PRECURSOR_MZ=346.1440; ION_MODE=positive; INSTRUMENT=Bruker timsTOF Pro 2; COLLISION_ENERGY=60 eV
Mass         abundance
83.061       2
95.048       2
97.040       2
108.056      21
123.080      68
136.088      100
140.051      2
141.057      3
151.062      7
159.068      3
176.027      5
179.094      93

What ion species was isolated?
[M+H]+
What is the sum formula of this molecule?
C17H20ClN5O
Compound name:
7-chloro-N-(2-{5H,6H,7H-pyrrolo[2,1-c][1,2,4]triazol-3-yl}ethyl)-1,2,3,4-tetrahydroisoquinoline-2-carboxamide
Structure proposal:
O=C(NCCc1nnc2n1CCC2)N1CCc2ccc(Cl)cc2C1
